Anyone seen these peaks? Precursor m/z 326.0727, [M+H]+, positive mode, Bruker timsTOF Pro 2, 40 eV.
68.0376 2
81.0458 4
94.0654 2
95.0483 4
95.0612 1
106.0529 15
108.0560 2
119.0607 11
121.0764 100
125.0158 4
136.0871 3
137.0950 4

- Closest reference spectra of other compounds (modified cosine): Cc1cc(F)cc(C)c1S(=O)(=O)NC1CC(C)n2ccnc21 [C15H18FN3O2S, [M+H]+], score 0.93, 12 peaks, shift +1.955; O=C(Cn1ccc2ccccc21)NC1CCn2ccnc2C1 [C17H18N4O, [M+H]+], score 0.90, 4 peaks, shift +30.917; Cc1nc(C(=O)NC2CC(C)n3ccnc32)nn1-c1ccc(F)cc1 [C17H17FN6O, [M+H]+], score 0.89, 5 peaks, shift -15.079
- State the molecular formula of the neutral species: C14H16ClN3O2S
- Characteristic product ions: 125.0158 = chlorobenzyl
- Which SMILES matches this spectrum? Cc1cccc(Cl)c1S(=O)(=O)NC1CC(C)n2ccnc21
- Compound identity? 2-chloro-6-methyl-N-{5-methyl-5H,6H,7H-pyrrolo[1,2-a]imidazol-7-yl}benzene-1-sulfonamide
